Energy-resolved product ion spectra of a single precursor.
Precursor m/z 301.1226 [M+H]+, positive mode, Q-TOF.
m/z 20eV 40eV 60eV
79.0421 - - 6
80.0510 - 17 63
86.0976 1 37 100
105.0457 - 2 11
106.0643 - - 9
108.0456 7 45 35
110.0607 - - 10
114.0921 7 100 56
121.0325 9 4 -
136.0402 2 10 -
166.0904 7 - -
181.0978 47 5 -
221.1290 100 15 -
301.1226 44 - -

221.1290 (C12H17N2O2+) is most intense at low collision energy but is overtaken by 86.0976 (C5H12N+) at high collision energy.
{"formula": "C13H20N2O4S", "smiles": "S(C)(=O)(=O)CC(C)N(CC)C(=O)c1cc(C2CC2)no1"}
